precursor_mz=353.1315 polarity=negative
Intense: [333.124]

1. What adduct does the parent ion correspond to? [M-H]-
2. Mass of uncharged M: 354.1380
3. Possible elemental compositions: C20H19FN2O3 (+2.3 ppm), C7H19ClF4N10 (-8.8 ppm), C17H21ClF2N4 (-9.9 ppm); 78 CHNOPSFCl formulas within 10 ppm
4. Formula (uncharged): C20H19FN2O3
5. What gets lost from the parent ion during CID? FH (hydrogen fluoride) to 333.124
6. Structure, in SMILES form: Cc1c(C(=O)Nc2cc(C(=O)N(C)C)ccc2F)oc2c(C)cccc12
7. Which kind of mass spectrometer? Bruker timsTOF Pro 2
8. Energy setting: 20/40/60 eV combined
9. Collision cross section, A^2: 191.8
